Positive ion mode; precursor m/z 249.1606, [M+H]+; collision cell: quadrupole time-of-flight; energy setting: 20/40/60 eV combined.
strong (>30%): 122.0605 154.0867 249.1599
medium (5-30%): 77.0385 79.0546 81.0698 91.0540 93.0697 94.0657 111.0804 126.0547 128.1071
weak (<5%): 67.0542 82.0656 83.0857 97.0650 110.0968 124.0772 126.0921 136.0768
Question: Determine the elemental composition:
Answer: C14H20N2O2
Question: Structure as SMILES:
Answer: Cc1cc(C)c(C(=O)N2CCC3(CCOC3)C2)[nH]1
